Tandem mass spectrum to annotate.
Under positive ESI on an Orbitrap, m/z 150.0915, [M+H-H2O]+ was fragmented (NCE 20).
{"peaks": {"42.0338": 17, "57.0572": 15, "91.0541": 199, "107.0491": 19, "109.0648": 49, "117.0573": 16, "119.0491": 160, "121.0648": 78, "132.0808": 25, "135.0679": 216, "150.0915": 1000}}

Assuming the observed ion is [M+H-H2O]+, M is 150.0915 + 17.0033 = 167.0948 Da.
With 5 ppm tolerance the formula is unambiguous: C9H13NO2 (+1.0 ppm, RDBE 4).
Interpreting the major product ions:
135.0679 C8H9NO+, loss of a methyl radical (CH3)
121.0648 C8H9O+, loss of CH3N
119.0491 C8H7O+, loss of methylamine (CH5N)
109.0648 C7H9O+, loss of C2H3N
91.0541 C7H7+, loss of C2H5NO; benzyl/tropylium
Which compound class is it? Phenols / 1-hydroxy-2-unsubstituted benzenoids
Which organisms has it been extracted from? Citrus reticulata, Citrus deliciosa, Zanthoxylum fagara and 6 more
Answer: (-)-Synephrine; C9H13NO2; CNCC(O)c1ccc(O)cc1
